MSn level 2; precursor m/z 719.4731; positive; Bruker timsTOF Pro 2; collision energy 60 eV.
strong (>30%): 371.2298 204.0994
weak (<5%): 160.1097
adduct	[2M+Na]+
formula	C20H32N2O3
groups	carboxylic acid, amide, tertiary amine, piperidine, pyrrolidine
smiles	C(=O)(O)C1CC2CCCCC2N1CC(=O)N1CCCC2CCCCC21
name	1-[2-(decahydroquinolin-1-yl)-2-oxoethyl]-octahydro-1H-indole-2-carboxylic acid
